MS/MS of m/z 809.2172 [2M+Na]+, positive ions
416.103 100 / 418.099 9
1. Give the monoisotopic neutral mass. 393.1147
2. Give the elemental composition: C21H19N3O3S
3. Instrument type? Bruker timsTOF Pro 2
4. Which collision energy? 20 eV
5. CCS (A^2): 281.2
